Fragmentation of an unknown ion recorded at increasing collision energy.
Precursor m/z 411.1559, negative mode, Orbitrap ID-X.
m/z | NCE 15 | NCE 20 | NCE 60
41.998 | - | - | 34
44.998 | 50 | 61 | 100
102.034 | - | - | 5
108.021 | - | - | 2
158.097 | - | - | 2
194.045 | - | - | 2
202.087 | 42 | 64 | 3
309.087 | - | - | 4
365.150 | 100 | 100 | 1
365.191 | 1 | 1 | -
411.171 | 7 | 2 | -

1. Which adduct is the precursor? [M+HCOO]-
2. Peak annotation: 365.150 C21H21N2O4-, 202.087 C12H12NO2-, 41.998 CNO-
3. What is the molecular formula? C21H22N2O4
4. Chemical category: Organoheterocyclic compounds / Indoles and derivatives
5. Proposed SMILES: COc1cc2c(cc1C(=O)NCCc1c[nH]c3ccccc13)OCCCO2
